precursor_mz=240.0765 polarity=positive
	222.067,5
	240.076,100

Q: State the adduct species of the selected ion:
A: [M+H]+
Q: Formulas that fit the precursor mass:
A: C13H9N3O2 (-1.1 ppm), C10H13ClF3N (+1.5 ppm), C8H10ClN7 (+2.5 ppm); 6 CHNOPSFCl formulas within 5 ppm
Q: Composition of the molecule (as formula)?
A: C13H9N3O2
Q: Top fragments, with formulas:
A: 222.067 C13H8N3O+
Q: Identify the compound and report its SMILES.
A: O=C(O)c1cnn2c(-c3ccccc3)ccnc12
Q: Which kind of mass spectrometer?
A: Orbitrap ID-X
Q: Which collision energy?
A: 20% (normalized)
